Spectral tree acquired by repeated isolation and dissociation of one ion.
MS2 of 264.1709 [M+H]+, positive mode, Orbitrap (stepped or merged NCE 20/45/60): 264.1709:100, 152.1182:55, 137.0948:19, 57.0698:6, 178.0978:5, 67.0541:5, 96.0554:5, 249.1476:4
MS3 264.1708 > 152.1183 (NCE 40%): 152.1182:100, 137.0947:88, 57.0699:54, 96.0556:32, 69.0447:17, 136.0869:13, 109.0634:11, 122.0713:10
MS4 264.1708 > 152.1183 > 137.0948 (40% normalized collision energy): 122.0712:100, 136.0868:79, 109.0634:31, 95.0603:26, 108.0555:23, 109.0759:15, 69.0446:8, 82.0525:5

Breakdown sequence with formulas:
C14H22N3O2+ -(C6H8O2)-> C8H14N3+ -(CH3)-> C7H11N3+
Formula:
C14H21N3O2
Candidate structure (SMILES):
CC(C)(C)c1ncc(NC(=O)C2CCOCC2)cn1
